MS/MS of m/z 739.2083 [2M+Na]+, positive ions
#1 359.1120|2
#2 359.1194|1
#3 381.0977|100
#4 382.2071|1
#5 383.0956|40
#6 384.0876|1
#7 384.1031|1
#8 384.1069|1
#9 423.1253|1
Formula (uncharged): C19H19ClN2O3
Identify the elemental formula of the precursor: C38H38Cl2N4NaO6+
Instrument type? Bruker timsTOF Pro 2
Energy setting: 40 eV
CCS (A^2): 267.7
